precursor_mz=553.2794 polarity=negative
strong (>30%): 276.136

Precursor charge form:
[2M-H]-
Elemental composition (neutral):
C14H19N3O3
Fragment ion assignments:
276.136 C14H18N3O3-
Which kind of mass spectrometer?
Bruker timsTOF Pro 2
Collision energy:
20 eV
Collision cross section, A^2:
224.7
